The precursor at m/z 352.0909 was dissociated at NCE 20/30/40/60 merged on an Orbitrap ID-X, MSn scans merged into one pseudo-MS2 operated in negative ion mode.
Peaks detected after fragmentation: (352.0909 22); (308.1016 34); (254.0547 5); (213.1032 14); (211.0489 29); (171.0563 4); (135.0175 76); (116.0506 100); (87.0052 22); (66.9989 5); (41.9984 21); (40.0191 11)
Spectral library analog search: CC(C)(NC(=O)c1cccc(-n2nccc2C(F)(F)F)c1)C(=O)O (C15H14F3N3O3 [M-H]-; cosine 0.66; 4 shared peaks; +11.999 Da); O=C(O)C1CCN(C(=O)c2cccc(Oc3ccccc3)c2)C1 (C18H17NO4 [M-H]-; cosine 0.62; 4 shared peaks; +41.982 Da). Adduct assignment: [M-H]-. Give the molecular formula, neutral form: C16H14F3N3O3. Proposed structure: O=C(O)C1CCN(C(=O)c2cccc(-n3ccc(C(F)(F)F)n3)c2)C1.
